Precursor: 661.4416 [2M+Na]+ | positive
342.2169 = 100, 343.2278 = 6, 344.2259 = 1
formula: C18H29N3O2
instrument: Bruker timsTOF Pro 2
collision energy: 40 eV
ccs: 258.1
